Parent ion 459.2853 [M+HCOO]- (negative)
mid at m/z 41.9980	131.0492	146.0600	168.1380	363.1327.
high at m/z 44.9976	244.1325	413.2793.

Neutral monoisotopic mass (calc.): 414.2882. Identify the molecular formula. C25H38N2O3. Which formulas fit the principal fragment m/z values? 413.2793 C25H37N2O3-, 244.1325 C15H18NO2-, 168.1380 C10H18NO-, 146.0600 C9H8NO-, 131.0492 C9H7O-, 41.9980 CNO-. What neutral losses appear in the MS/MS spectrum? CH2O2 (formic acid from the adduct) to 413.2793. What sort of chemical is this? Carboxylic acids and derivatives. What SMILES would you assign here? CC(C)C1CCC(C(=O)NC(Cc2ccccc2)C(=O)NCC2CCOCC2)CC1. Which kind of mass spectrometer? Orbitrap ID-X. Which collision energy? merged NCE 15/20/60.
